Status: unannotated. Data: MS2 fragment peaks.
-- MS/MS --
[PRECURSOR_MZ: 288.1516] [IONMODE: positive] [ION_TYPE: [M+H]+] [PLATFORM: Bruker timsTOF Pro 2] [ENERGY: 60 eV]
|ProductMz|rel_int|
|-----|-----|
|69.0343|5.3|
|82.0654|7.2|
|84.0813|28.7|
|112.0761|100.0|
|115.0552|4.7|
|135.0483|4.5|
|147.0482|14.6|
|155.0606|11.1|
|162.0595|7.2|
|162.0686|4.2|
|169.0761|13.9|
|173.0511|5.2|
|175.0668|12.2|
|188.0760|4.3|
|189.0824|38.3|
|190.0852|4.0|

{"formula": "C16H18FN3O", "smiles": "CN(CCN1CCCC1=O)c1ccnc2c(F)cccc12", "name": "1-{2-[(8-fluoroquinolin-4-yl)(methyl)amino]ethyl}pyrrolidin-2-one"}
